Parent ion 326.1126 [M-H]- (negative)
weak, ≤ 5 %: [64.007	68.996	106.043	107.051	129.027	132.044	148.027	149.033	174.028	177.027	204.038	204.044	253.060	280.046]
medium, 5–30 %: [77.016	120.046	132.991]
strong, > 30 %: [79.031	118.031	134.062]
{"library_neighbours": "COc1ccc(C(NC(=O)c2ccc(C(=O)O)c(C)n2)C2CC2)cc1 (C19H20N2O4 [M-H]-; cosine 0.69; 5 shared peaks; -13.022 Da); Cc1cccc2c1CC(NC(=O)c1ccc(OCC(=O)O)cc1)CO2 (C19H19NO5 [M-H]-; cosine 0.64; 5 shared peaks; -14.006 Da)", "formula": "C15H16F3N3O2", "fragments": "149.033 C5H4F3N2-, 134.062 C8H8NO-, 129.027 C5H3F2N2-", "groups": "amide, methoxy, benzene ring, pyrazole, trifluoromethyl", "smiles": "n1[nH]c(C(=O)N(C)Cc2cccc(OC)c2)c(C)c1C(F)(F)F", "instrument": "Bruker timsTOF Pro 2", "collision_energy": "60 eV", "ccs": "170.9"}
